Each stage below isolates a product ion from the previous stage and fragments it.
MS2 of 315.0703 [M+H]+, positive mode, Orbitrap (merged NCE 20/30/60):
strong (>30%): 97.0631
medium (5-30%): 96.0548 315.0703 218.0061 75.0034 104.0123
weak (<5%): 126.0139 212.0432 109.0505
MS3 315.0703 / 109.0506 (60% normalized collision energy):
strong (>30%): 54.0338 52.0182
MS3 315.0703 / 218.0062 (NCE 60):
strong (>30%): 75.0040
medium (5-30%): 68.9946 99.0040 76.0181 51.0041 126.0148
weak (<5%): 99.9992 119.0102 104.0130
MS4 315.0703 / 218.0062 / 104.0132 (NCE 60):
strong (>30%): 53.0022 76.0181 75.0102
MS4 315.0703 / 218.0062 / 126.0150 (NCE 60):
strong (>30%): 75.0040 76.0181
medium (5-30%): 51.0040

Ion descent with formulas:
C12H10F3N4O3+, minus C4H7N3 gives C8H3F3NO3+, minus C2HF3O2 gives C6H2NO+
C12H10F3N4O3+, minus C4H7N3 gives C8H3F3NO3+, minus C2HFO3 gives C6H2F2N+
- State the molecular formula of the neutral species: C12H9F3N4O3
- Molecular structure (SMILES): Cn1ccc(NC(=O)c2ccc(C(F)(F)F)cc2[N+](=O)[O-])n1
- What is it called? N-(1-methyl-1H-pyrazol-3-yl)-2-nitro-4-(trifluoromethyl)benzamide
